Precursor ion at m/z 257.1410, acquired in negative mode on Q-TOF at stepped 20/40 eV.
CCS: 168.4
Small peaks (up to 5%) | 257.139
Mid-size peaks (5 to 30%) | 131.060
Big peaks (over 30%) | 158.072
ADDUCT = [M-H]-
FORMULA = C14H18N4O
RDBE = 8
NAME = 3-(butan-2-yl)-1-(1-phenyl-1H-pyrazol-4-yl)urea
SMILES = CCC(C)NC(=O)Nc1cnn(-c2ccccc2)c1
